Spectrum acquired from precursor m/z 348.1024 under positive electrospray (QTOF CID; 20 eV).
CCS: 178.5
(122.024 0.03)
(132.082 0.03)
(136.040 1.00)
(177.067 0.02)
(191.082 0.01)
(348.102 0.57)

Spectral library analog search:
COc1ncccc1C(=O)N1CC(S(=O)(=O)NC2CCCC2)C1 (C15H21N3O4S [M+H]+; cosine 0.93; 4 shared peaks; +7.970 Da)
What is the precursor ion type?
[M+H]+
Formula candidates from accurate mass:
C11H12F3N7O3 (-0.7 ppm), C16H17N3O4S (+3.3 ppm), C12H21F3NO3PS (+5.6 ppm), C13H13N7O5 (-7.8 ppm); 86 CHNOPSFCl formulas within 10 ppm
Molecular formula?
C16H17N3O4S
Which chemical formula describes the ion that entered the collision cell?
C16H18N3O4S+
Major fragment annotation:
136.040 C7H6NO2+; 122.024 C6H4NO2+
double_bond_equivalents:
10
Functional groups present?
amide; methoxy; aniline nitrogen; sulfonamide; benzene ring; pyridine
Annotation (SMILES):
COc1ncccc1C(=O)N1CC(S(=O)(=O)Nc2ccccc2)C1
